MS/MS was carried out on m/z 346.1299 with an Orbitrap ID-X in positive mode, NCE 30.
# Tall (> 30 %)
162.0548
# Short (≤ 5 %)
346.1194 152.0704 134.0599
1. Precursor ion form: [M+H]+
2. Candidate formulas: C19H15N5O2 (+0.1 ppm), C10H17FN9O2P (-0.2 ppm), C11H16F5N5O2 (+0.6 ppm), C11H19N7O4S (+2.0 ppm), C14H18F3N5S (-2.5 ppm); 31 CHNOPSFCl formulas within 5 ppm
3. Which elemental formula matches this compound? C19H15N5O2
4. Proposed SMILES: CC(=O)Nc1cccc(-c2nc(-c3cccc(-c4ccn[nH]4)c3)no2)c1
5. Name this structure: N-(3-{3-[3-(1H-PYRAZOL-5-YL)PHENYL]-1,2,4-OXADIAZOL-5-YL}PHENYL)ACETAMIDE
